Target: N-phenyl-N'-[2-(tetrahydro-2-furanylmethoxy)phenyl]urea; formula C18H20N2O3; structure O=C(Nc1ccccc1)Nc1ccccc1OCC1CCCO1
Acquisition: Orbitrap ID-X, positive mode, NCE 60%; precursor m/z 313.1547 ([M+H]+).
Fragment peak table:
peak_mz      Rel. Int.    label
94.0648      100          C6H8N+
67.0539      77           C5H7+
85.0644      69           C5H9O+
43.0177      64           C2H3O+
57.0696      55           C4H9+
134.0598     18           C8H8NO+
110.0597     14           C6H8NO+
176.1071     12           C11H14NO+
108.0441     9            C6H6NO+
92.0491      8            C6H6N+
95.0488      7            C6H7O+
120.0441     7            C7H6NO+
41.0384      7            C3H5+
57.0332      6            C3H5O+
55.0540      6            C4H7+
106.0649     5            C7H8N+
